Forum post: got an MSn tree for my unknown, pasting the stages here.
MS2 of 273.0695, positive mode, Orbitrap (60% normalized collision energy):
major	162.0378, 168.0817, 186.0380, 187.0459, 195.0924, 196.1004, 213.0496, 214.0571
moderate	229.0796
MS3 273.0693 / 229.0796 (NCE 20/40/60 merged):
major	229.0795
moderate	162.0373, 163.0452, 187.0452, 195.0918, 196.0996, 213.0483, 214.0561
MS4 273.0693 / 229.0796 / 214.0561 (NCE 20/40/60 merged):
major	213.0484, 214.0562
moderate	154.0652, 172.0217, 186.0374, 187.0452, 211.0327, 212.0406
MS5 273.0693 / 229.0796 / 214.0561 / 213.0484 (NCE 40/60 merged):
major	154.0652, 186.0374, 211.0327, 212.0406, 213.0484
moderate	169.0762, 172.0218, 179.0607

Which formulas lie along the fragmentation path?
C14H13N2O2S+, minus CO2 gives C13H13N2S+, minus CH3 gives C12H10N2S+, minus H gives C12H9N2S+
Ion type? [M+H]+
Based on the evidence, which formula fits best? C14H12N2O2S
Please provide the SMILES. Cc1cc(C)c2c(-n3cccc3)c(C(=O)O)sc2n1
